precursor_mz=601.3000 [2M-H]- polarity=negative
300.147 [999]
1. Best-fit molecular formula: C15H19N5O2
2. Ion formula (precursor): C30H37N10O4-
3. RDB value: 9
4. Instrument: Bruker timsTOF Pro 2
5. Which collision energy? 40 eV
6. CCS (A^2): 250.4
